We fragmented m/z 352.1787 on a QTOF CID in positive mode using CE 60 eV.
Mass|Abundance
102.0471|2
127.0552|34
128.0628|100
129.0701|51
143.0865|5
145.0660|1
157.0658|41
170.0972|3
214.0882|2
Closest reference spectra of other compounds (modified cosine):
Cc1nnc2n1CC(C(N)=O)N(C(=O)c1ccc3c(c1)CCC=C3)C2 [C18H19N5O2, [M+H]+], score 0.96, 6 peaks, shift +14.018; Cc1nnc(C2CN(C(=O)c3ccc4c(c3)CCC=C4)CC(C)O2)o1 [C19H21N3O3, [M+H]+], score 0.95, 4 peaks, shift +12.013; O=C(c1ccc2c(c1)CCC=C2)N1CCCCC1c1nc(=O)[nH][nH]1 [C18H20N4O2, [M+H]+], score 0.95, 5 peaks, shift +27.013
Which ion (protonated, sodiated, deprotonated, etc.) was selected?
[M+H]+
Calc. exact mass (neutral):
351.1695
Which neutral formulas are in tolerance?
C14H24F3N5S (+2.8 ppm), C19H21N5O2 (+5.4 ppm), C15H26FNO7 (+6.0 ppm); 40 CHNOPSFCl formulas within 10 ppm
Elemental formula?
C19H21N5O2
Exercise: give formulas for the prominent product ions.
157.0658 C11H9O+; 129.0701 C10H9+; 128.0628 C10H8+; 127.0552 C10H7+
Which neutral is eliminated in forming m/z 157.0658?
C8H13N5O
Which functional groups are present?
amide; benzene ring
Propose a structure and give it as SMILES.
CNC(=O)C1Cn2c(C)nnc2CN1C(=O)c1ccc2c(c1)CCC=C2
